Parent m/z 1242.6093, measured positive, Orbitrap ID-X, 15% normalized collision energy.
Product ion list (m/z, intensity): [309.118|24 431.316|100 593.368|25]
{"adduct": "[M+NH4]+", "neutral_mass": "1224.5775", "formula": "C57H92O28", "fragments": "593.368 C33H53O9+; 309.118 C12H21O9+", "class": "Lipids and lipid-like molecules > Steroids and steroid derivatives > Steroidal glycosides", "np_class": "Terpenoids > Steroids > Furostane steroids", "groups": "alcohol, glycoside, steroid-type tetracycle", "smiles": "CC1OC(OC2C(CO)OC(OC3CCC4(C)C(=CCC5C4CCC4(C)C5CC5OC6(CCC(C)(COC7OC(CO)C(O)C(O)C7O)O6)C(C)C54)C3)C(OC3OC(CO)C(O)C(OC4OC(CO)C(O)C(O)C4O)C3O)C2O)C(O)C(O)C1O"}
